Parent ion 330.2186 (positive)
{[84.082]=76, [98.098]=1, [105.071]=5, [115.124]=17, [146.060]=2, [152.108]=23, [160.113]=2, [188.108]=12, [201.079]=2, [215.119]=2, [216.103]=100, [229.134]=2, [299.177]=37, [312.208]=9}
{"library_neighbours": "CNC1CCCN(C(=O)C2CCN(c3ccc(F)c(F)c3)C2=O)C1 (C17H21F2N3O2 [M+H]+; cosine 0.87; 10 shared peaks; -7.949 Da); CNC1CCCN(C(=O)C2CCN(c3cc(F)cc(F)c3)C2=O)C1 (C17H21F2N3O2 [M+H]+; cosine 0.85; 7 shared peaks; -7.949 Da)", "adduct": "[M+H]+", "neutral_mass": "329.2103", "candidate_formulas": "C10H29FN7O2P (+2.7 ppm), C19H27N3O2 (+3.0 ppm), C9H25F2N9O2 (+4.2 ppm), C12H24FN9O (+7.7 ppm); 19 CHNOPSFCl formulas within 10 ppm", "formula": "C19H27N3O2", "groups": "amide, lactam, secondary amine, benzene ring, pyrrolidine", "smiles": "CNCC1CCCN1C(=O)C1CCN(c2ccc(C)c(C)c2)C1=O", "instrument": "Bruker timsTOF Pro 2", "collision_energy": "40 eV", "ccs": "186.1"}
